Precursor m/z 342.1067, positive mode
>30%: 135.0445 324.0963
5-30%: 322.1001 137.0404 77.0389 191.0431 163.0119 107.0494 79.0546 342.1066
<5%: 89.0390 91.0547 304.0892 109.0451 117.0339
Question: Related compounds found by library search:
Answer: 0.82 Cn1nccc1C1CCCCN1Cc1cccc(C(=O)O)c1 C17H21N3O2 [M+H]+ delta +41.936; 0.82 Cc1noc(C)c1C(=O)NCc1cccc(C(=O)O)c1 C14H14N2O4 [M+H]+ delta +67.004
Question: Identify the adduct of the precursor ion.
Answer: [M+H]+
Question: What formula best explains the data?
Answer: C15H14F3N3O3
Question: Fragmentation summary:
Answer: 324.0963 C15H13F3N3O2+; 322.1001 C15H14F2N3O3+; 191.0431 C7H6F3N2O+; 135.0445 C8H7O2+; 77.0389 C6H5+
Question: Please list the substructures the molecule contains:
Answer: carboxylic acid, amide, benzene ring, pyrazole, trifluoromethyl
Question: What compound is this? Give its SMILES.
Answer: CCn1ncc(C(=O)NCc2cccc(C(=O)O)c2)c1C(F)(F)F
Question: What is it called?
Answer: 3-({[1-ethyl-5-(trifluoromethyl)-1H-pyrazol-4-yl]formamido}methyl)benzoic acid
Question: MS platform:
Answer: Bruker timsTOF Pro 2
Question: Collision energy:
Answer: 20/40/60 eV combined
Question: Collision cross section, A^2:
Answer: 176.5
